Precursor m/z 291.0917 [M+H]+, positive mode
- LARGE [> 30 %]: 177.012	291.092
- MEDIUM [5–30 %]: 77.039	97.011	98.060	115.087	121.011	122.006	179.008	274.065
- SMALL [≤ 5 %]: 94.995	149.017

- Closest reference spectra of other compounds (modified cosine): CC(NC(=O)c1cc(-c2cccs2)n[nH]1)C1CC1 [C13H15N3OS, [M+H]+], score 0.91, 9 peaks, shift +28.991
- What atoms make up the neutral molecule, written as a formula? C13H14N4O2S
- What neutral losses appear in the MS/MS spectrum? H3N (ammonia) to 274.065
- SMILES: NC(=O)C1CCN(C(=O)c2cc(-c3cccs3)[nH]n2)C1
- Which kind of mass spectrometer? Bruker timsTOF Pro 2
- Energy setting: stepped 20/40/60 eV
- CCS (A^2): 167.2
